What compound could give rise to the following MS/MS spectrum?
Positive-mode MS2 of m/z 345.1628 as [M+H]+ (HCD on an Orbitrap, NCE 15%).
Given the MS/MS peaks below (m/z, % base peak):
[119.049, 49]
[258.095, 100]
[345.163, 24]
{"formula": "C19H24N2O2S", "smiles": "Cc1ccccc1C(=O)NC(C)C(c1cccs1)N1CCOCC1"}
